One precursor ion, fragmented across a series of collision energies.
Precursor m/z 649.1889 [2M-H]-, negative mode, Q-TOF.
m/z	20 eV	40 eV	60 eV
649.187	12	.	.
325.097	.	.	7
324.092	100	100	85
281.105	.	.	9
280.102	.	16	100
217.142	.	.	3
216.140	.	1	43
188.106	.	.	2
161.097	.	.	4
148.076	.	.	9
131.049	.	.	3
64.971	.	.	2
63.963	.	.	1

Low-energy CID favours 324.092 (C15H18NO5S-), whereas high-energy CID favours 280.102 (C14H18NO3S-).
1. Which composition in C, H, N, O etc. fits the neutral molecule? C15H19NO5S
2. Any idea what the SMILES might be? C(CC(=O)NC1CCS(=O)(=O)CC1)c1ccc(C(=O)O)cc1
